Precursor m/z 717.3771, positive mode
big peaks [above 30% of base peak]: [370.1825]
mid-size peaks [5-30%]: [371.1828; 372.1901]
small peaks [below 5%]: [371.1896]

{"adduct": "[2M+Na]+", "formula": "C15H24F3N5O", "precursor_ion": "C30H48F6N10NaO2+", "fragments": "370.1825 C15H24F3N5NaO+", "rdbe": "5", "smiles": "CCN(CC)C(=O)C(C)NCc1nnc2n1CC(C(F)(F)F)CC2", "instrument": "Bruker timsTOF Pro 2", "collision_energy": "40 eV", "ccs": "258.8"}
